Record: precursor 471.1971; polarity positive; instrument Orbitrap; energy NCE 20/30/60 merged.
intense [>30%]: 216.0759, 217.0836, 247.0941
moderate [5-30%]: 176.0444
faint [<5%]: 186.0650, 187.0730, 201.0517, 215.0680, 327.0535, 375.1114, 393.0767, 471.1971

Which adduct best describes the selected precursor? [M+Na]+. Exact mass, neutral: 448.2097. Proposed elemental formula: C24H32O8. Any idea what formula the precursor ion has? C24H32NaO8+. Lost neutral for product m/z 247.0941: C12H16O4. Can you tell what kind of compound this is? Organic oxygen compounds > Organooxygen compounds. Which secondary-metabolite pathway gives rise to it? Shikimates and Phenylpropanoids / Lignans / Neolignans. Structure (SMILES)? C=CCC12C=C(OC)C(=O)C(OC)(OC)C1C1C(C=CC)=CC2(OC)C(=O)C1(OC)OC. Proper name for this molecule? Isoasatone A.
